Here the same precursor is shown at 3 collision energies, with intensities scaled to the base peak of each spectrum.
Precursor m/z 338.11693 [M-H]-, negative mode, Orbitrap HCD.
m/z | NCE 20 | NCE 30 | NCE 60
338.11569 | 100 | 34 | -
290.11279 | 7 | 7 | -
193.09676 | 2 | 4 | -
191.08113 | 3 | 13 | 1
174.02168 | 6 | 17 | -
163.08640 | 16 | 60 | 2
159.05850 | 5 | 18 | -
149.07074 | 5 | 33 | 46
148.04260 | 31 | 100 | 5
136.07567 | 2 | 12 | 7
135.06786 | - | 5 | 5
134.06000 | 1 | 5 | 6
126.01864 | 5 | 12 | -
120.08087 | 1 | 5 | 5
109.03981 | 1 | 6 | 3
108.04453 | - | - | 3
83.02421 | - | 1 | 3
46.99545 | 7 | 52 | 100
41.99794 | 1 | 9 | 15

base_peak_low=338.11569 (C15H20N3O4S-); base_peak_high=46.99545 (CH3S-)
Question: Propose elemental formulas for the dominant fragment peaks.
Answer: 191.08113 C10H11N2O2-, 174.02168 C6H8NO3S-, 163.08640 C9H11N2O-, 149.07074 C8H9N2O-, 148.04260 C5H10NO2S-, 126.01864 C5H4NO3-, 46.99545 CH3S-, 41.99794 CNO-
Question: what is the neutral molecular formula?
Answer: C15H21N3O4S
Question: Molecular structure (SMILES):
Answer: CSCCC(NC(=O)Cn1nc2c(cc1=O)CCCC2)C(=O)O
